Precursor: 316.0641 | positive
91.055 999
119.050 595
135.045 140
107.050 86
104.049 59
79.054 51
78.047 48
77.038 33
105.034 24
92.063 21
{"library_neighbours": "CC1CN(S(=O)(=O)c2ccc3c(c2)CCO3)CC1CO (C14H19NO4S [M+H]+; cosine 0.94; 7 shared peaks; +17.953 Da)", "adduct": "[M+H-H2O]+", "neutral_mass": "333.0671", "candidate_formulas": "C11H14Cl2FN7 (+0.6 ppm), C16H15NO5S (+0.9 ppm), C8H11F4N5O5 (-6.7 ppm); 78 CHNOPSFCl formulas within 10 ppm", "formula": "C16H15NO5S", "fragments": "135.045 C8H7O2+, 119.050 C8H7O+, 91.055 C7H7+", "smiles": "Cc1cc(NS(=O)(=O)c2ccc3c(c2)CCO3)ccc1C(=O)O", "instrument": "Bruker timsTOF Pro 2", "collision_energy": "60 eV", "ccs": "173.8"}
